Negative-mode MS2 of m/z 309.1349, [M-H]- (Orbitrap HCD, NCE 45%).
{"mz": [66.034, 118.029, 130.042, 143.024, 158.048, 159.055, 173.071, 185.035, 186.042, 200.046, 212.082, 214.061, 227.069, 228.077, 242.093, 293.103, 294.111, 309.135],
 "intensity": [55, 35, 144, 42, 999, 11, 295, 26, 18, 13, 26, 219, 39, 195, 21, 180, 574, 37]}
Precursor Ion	C17H17N4O2-
Fragments	294.111 C16H14N4O2-; 293.103 C16H13N4O2-; 228.077 C12H10N3O2-; 227.069 C12H9N3O2-; 214.061 C11H8N3O2-; 173.071 C10H9N2O-; 158.048 C9H6N2O-; 66.034 C4H4N-
Formula	C17H18N4O2
Smiles	COc1ccc(-c2[nH]ncc2C(=O)NCCn2cccc2)cc1
